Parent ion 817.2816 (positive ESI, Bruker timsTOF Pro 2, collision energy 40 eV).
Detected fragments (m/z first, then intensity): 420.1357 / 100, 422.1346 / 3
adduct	[2M+Na]+
neutral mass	397.1460
formula	C21H23N3O3S
